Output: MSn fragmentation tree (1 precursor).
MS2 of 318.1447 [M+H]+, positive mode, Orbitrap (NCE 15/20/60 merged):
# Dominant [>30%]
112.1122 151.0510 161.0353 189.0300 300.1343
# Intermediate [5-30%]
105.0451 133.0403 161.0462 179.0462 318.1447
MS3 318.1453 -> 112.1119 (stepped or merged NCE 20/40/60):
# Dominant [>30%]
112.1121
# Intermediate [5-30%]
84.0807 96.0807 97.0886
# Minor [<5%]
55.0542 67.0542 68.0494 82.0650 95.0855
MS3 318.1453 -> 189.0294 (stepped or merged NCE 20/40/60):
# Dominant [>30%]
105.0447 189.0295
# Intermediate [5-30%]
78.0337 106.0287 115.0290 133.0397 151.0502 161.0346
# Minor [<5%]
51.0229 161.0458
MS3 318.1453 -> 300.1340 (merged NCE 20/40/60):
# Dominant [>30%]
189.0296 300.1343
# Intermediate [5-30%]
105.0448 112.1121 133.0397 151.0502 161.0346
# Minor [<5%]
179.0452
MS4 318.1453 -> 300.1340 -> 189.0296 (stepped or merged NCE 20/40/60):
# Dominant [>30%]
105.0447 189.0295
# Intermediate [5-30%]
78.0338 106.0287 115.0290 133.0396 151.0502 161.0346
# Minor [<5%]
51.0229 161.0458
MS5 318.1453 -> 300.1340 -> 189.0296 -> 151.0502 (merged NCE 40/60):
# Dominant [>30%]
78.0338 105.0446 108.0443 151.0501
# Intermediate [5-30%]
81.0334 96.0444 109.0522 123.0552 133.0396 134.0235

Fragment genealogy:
C16H20N3O4+ -(C9H6N2O4)-> C7H14N+
C16H20N3O4+ -(C7H15NO)-> C9H5N2O3+
C16H20N3O4+ -(H2O)-> C16H18N3O3+ -(C7H13N)-> C9H5N2O3+
Question: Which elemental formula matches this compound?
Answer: C16H19N3O4
Question: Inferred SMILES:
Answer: CC(C)(O)C1CCCN1C(=O)c1ccc2[nH]c(=O)c(=O)[nH]c2c1
